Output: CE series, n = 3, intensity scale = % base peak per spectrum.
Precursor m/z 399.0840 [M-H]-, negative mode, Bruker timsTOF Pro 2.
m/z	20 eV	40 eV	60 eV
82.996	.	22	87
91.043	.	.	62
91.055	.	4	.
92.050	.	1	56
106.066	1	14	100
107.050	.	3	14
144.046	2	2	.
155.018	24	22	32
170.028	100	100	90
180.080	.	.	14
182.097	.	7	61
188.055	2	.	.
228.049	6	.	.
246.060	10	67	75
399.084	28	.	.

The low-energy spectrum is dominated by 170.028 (C7H8NO2S-), the high-energy spectrum by 106.066 (C7H8N-).
Fragments	246.060 C13H12NO2S-, 170.028 C7H8NO2S-, 155.018 C7H7O2S-, 106.066 C7H8N-, 92.050 C6H6N-, 91.043 C6H5N-, 82.996 C4H3S-
Formula	C20H20N2O3S2
Smiles	Cc1ccc(S(=O)(=O)N(CC(=O)NCc2cccs2)c2ccccc2)cc1
Name	2-(N-phenyl-4-methylbenzenesulfonamido)-N-[(thiophen-2-yl)methyl]acetamide
